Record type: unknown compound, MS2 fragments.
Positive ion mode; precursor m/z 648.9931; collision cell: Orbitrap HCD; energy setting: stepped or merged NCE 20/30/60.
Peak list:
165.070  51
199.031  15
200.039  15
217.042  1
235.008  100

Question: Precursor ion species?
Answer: [M]+
Question: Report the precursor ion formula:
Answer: C31H23Cl6N2O+
Question: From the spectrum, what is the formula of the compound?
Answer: C31H23Cl6N2O+
Question: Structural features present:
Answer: benzene ring, imidazole, aryl chloride
Question: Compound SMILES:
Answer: Clc1ccc(C(c2ccc(Cl)cc2)n2cc[n+](CC(OCc3ccc(Cl)cc3Cl)c3ccc(Cl)cc3Cl)c2)cc1
Question: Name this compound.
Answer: Calmidazolium
